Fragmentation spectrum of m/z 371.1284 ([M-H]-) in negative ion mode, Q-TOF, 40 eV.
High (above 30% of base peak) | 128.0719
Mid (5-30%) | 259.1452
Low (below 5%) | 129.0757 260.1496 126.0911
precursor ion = C16H23N2O6S-
fragments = 128.0719 C6H10NO2-
formula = C16H24N2O6S
rdbe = 6
smiles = COCC(NS(=O)(=O)N1CCC(C(=O)O)CC1)c1cccc(OC)c1
name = 1-{[2-methoxy-1-(3-methoxyphenyl)ethyl]sulfamoyl}piperidine-4-carboxylic acid
